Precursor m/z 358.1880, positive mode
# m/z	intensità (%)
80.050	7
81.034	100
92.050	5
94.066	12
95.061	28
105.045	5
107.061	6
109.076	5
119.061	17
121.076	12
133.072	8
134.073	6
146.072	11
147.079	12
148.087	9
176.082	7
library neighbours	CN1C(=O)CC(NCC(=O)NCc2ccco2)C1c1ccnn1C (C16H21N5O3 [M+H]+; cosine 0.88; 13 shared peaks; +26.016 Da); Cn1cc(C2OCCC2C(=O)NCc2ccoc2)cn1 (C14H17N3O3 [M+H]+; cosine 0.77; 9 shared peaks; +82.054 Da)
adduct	[M+H]+
candidate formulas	C18H23N5O3 (+1.8 ppm), C14H28FNO8 (+2.3 ppm), C10H27N7O5S (+3.6 ppm), C16H33Cl2NO3 (-8.5 ppm); 46 CHNOPSFCl formulas within 10 ppm
formula	C18H23N5O3
fragments	121.076 C7H9N2+; 119.061 C7H7N2+; 95.061 C5H7N2+; 94.066 C6H8N+; 81.034 C5H5O+
groups	amide; lactam; secondary amine; furan; pyrazole
smiles	Cn1nccc1C1C(NCC(=O)NCc2ccco2)CC(=O)N1C1CC1
instrument	Bruker timsTOF Pro 2
collision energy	60 eV
ccs	183.6
